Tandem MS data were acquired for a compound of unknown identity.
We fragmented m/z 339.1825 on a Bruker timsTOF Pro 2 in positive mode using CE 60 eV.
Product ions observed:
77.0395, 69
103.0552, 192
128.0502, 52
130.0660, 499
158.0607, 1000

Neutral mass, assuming [M+H]+: 339.1825 - 1.0073 = 338.1752 Da.
How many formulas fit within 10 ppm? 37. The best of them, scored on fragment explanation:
C12H22N10S +0.8 ppm, 100%
C19H22N4O2 +2.8 ppm, 100%
C14H23ClN8 +5.3 ppm, 100%
Equally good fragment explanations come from C19H22N4O2 and C12H22N10S. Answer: C19H22N4O2, with +2.8 ppm error and RDBE 11.
Peak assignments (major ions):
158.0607 C10H8NO+, loss of C9H15N3O
130.0660 C9H8N+, loss of C10H15N3O2; indolylmethyl (quinolinium)
128.0502 C9H6N+, loss of C10H17N3O2
77.0395 C6H5+, loss of C13H18N4O2; phenyl
Substructure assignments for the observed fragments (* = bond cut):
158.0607 *C(=O)c1cn(C)c2ccccc12
130.0660 *c1cn(C)c2ccccc12
128.0502 *c1cn(C)c2ccccc12
Verdict: Cc1nc(C2(NC(=O)c3cn(C)c4ccccc34)CCCCC2)no1 (formula C19H22N4O2).
